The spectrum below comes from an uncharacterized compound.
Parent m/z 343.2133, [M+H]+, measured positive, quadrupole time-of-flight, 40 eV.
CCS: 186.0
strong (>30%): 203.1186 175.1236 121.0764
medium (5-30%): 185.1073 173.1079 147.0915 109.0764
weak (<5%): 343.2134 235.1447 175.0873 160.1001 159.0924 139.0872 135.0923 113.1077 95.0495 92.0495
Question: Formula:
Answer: C19H26N4O2
Question: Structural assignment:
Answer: Cc1ccc(N2CCC(C(=O)N3CCN(C4CC4)C(=O)C3)CC2)nc1
Question: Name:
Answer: 1-cyclopropyl-4-[1-(5-methylpyridin-2-yl)piperidine-4-carbonyl]piperazin-2-one
